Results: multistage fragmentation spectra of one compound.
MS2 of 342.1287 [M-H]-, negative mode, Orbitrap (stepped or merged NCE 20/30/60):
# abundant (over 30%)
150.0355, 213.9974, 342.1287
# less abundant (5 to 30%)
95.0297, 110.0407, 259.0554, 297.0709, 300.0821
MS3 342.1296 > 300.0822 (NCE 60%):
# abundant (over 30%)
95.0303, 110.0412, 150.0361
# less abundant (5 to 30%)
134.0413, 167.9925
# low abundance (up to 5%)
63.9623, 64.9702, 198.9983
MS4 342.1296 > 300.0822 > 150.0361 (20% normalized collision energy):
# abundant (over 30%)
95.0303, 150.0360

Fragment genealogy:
C15H21FN3O3S- -(C3H6)-> C12H15FN3O3S- -(C4H10N2O2S)-> C8H5FNO-
Formula: C15H22FN3O3S
Smiles: CC1CC(NS(=O)(=O)c2cc(F)ccc2NCC(=O)N(C)C)C1
